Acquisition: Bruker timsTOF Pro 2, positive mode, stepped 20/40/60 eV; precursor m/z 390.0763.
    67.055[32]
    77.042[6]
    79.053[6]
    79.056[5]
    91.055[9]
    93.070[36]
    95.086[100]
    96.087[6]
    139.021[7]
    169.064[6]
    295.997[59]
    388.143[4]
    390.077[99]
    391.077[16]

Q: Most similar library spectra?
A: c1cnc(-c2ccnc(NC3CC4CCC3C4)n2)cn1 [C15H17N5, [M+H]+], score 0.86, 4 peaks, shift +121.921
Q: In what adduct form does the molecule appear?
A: [M+Na]+
Q: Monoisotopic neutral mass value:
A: 367.0865
Q: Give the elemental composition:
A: C15H17F4NO3S
Q: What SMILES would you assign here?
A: CN(C(C1CC1)C1CC1)S(=O)(=O)c1c(F)cccc1OC(F)(F)F
